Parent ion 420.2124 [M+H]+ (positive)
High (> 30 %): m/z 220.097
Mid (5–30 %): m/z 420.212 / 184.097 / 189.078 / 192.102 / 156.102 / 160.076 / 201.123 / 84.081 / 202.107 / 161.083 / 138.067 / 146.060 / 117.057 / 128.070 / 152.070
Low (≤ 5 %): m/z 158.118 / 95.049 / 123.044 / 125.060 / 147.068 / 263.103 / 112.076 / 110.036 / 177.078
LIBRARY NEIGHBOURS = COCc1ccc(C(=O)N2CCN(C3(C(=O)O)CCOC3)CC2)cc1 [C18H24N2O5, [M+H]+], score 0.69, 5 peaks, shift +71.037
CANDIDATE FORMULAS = C15H30FN9S2 (+0.4 ppm), C19H31F2N3O3S (-0.7 ppm), C21H29N3O6 (-1.2 ppm), C14H35ClFN7S2 (-4.0 ppm); 50 CHNOPSFCl formulas within 5 ppm
FORMULA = C21H29N3O6
FRAGMENTS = 220.097 C12H14NO3+, 201.123 C9H17N2O3+, 192.102 C11H14NO2+, 189.078 C11H11NO2+, 184.097 C9H14NO3+, 160.076 C10H10NO+, 156.102 C8H14NO2+, 84.081 C5H10N+
DIAGNOSTIC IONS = 84.081 = tetrahydropyridinium (piperidine type)
SMILES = CCOC(=O)C1CCN(C(=O)NC2CC(=O)N(c3ccc(OC)c(OC)c3)C2)CC1
INSTRUMENT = Orbitrap ID-X, MSn scans merged into one pseudo-MS2
COLLISION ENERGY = merged NCE 20/30/40/60
